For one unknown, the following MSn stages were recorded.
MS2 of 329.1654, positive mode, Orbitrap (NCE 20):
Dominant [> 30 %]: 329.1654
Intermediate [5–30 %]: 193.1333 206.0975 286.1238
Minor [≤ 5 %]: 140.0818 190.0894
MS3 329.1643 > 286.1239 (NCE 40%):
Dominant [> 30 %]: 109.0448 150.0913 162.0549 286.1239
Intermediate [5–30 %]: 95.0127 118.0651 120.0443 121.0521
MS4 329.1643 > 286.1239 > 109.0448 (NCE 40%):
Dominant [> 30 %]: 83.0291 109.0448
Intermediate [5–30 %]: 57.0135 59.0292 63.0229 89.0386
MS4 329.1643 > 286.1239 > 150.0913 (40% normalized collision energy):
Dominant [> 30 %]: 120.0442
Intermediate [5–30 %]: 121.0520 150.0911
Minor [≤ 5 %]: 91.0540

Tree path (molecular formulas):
C19H22FN2O2+ -(C2H5N)-> C17H17FNO2+ -(C10H11NO2)-> C7H6F+
C19H22FN2O2+ -(C2H5N)-> C17H17FNO2+ -(C8H5FO)-> C9H12NO+
{"adduct": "[M+H]+", "formula": "C19H21FN2O2", "smiles": "COc1ccccc1N1CCN(C(=O)Cc2cccc(F)c2)CC1"}
